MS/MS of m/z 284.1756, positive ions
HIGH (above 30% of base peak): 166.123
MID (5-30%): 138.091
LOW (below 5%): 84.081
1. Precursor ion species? [M+H]+
2. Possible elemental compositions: C17H21N3O (-0.5 ppm), C7H19F2N9O (+0.9 ppm), C9H23ClFN7 (-1.5 ppm), C9H25N5O3S (+1.8 ppm); 7 CHNOPSFCl formulas within 5 ppm
3. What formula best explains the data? C17H21N3O
4. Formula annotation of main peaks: 166.123 C10H16NO+, 138.091 C8H12NO+
5. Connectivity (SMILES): C1(C(=O)N2CCCC2Cn2cnc3ccccc32)CCC1
6. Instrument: Orbitrap ID-X
7. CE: NCE 30%
